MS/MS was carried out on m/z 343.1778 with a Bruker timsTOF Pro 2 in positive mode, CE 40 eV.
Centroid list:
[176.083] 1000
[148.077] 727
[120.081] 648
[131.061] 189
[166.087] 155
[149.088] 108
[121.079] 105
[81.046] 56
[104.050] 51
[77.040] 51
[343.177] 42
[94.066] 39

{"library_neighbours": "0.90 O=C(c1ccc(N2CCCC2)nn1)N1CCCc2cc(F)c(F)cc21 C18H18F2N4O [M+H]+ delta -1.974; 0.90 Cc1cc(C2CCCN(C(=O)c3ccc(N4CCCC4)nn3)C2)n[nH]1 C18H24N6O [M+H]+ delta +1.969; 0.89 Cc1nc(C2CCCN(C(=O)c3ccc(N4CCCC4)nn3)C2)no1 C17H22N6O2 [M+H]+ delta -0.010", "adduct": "[M+H]+", "neutral_mass": "342.1692", "candidate_formulas": "C15H31FO3S2 (+1.9 ppm), C18H22N4O3 (+3.9 ppm), C18H25ClF2N2 (+9.0 ppm); 46 CHNOPSFCl formulas within 10 ppm", "formula": "C18H22N4O3", "fragments": "176.083 C9H10N3O+; 166.087 C9H12NO2+; 148.077 C9H10NO+; 131.061 C8H7N2+; 120.081 C8H10N+; 104.050 C7H6N+; 81.046 C4H5N2+; 77.040 C6H5+", "diagnostic_ions": "77.040 = phenyl", "rdbe": "10", "name": "N-(3,4-dimethoxyphenyl)-N-methyl-6-(pyrrolidin-1-yl)pyridazine-3-carboxamide", "smiles": "COc1ccc(N(C)C(=O)c2ccc(N3CCCC3)nn2)cc1OC"}
